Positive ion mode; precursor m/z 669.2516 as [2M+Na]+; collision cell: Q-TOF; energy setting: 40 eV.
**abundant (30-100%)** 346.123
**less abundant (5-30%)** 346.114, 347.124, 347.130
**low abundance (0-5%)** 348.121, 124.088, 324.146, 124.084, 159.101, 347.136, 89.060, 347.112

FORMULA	C15H21N3O3S
FRAGMENTS	124.088 C6H10N3+
SMILES	CCc1nn(C)cc1NS(=O)(=O)c1cc(C)c(OC)cc1C
